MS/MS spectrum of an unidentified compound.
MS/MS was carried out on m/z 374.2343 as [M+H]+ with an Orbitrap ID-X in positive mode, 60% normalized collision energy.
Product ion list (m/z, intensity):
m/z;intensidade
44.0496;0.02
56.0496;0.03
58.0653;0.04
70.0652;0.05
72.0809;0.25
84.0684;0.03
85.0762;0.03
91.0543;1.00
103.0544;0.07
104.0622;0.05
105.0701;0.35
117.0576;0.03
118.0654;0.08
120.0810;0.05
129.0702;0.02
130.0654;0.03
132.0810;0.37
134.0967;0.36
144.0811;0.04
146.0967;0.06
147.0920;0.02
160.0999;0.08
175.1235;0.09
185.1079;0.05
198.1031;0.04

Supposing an [M+H]+ ion, M works out to 374.2343 - 1.0073 = 373.2270 Da.
Against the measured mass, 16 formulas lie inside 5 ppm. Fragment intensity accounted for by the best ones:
C23H27N5 +1.0 ppm, 100%
C20H28FN5O -2.1 ppm, 100%
C15H31N7O2S +2.8 ppm, 95%
C22H32ClN3 -3.9 ppm, 100%
Rather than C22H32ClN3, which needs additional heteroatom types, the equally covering C23H27N5 is selected (+1.0 ppm, RDBE 13).
Key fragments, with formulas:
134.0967 C9H12N+, loss of C14H16N4
132.0810 C9H10N+, loss of C14H18N4
105.0701 C8H9+, loss of C15H19N5
91.0543 C7H7+, loss of C16H21N5; benzyl/tropylium
72.0809 C4H10N+, loss of C19H18N4
Portions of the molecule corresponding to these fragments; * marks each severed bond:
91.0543 *Cc1ccccc1
To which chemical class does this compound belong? Organoheterocyclic compounds > Azoles > Pyrazoles
Solution: SANT-1 (C23H27N5), SMILES Cc1nn(-c2ccccc2)c(C)c1C=NN1CCN(Cc2ccccc2)CC1.
